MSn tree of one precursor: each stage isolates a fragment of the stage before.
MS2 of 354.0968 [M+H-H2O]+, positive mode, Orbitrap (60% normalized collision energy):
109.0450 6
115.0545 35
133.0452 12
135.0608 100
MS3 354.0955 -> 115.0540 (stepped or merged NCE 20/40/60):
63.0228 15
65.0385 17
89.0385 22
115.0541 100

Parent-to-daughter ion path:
C20H17FNO2S+ -(C11H10FNO2S)-> C9H7+
{"formula": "C20H18FNO3S", "smiles": "O=C(NCC(O)c1ccc(-c2ccco2)s1)C1(c2ccc(F)cc2)CC1"}
